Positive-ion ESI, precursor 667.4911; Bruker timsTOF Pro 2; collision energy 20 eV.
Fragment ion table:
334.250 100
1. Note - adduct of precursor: [2M+H]+
2. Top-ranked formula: C19H31N3O2
